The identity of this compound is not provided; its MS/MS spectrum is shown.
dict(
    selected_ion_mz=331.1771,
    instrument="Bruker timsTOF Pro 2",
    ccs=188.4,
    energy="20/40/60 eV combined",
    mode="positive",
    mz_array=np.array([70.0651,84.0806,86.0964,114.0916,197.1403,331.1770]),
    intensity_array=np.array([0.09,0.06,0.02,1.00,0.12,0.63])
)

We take [M+H]+, so the intact neutral weighs 331.1771 - 1.0073 = 330.1698 Da.
Accurate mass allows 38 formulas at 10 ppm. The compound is C17H22N4O3 (+1.9 ppm, 9 rings plus double bonds).
The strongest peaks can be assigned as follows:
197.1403 C9H17N4O+, loss of C8H6O2
114.0916 C6H12NO+, loss of C11H11N3O2
84.0806 C5H10N+, loss of C12H13N3O3
70.0651 C4H8N+, loss of C13H15N3O3
Proposed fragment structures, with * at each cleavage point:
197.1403 *Nc1cnn(CCN2CCOCC2)c1
114.0916 *CCN1CCOCC1
The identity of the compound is Cc1ccc(O)c(C(=O)Nc2cnn(CCN3CCOCC3)c2)c1, formula C17H22N4O3.
